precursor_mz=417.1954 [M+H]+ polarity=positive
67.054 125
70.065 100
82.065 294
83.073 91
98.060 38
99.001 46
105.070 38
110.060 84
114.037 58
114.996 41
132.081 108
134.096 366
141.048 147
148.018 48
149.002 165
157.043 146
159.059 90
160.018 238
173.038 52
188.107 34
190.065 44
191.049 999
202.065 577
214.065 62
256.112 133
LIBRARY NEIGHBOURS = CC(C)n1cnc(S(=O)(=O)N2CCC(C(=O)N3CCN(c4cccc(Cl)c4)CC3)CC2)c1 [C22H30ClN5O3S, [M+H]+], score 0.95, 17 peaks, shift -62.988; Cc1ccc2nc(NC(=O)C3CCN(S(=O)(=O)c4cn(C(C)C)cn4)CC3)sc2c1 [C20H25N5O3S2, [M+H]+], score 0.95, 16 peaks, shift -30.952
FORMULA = C21H28N4O3S
SMILES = CC(C)n1cnc(S(=O)(=O)N2CCC(C(=O)N3CCc4ccccc4C3)CC2)c1
NAME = 2-(1-{[1-(PROPAN-2-YL)-1H-IMIDAZOL-4-YL]SULFONYL}PIPERIDINE-4-CARBONYL)-1,2,3,4-TETRAHYDROISOQUINOLINE
INSTRUMENT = Orbitrap ID-X
COLLISION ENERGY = NCE 60%
